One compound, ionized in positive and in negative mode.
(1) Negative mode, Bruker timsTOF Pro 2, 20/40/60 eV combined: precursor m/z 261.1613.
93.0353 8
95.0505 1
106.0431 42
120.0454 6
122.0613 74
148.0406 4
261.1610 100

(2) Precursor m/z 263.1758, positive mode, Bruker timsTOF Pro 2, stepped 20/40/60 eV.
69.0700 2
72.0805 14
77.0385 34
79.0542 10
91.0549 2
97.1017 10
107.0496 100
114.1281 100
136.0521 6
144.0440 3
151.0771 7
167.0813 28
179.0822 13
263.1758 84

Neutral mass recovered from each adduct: 262.1686 from 261.1613 as [M-H]-; 262.1685 from 263.1758 as [M+H]+.
So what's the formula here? C15H22N2O2. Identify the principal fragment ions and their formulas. from the [M+H]+ precursor, 167.0813 C8H11N2O2+, 114.1281 C7H16N+, 107.0496 C7H7O+, 77.0385 C6H5+, 72.0805 C4H10N+. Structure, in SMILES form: CC(C)C1(CNC(=O)NCc2cccc(O)c2)CC1.
